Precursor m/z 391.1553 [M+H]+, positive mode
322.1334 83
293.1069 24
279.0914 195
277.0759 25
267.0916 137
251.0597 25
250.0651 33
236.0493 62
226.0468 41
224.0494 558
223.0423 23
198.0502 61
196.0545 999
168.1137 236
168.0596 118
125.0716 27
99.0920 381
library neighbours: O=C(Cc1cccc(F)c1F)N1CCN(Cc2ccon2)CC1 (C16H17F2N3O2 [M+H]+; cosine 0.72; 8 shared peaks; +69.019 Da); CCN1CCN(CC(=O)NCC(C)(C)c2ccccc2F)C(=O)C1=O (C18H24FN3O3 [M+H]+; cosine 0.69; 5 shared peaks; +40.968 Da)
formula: C17H22N6O3S
smiles: O=C(Cc1csc(N2CCCNC2=O)n1)N1CCN(Cc2ccon2)CC1
instrument: Bruker timsTOF Pro 2
collision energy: 40 eV
ccs: 195.1
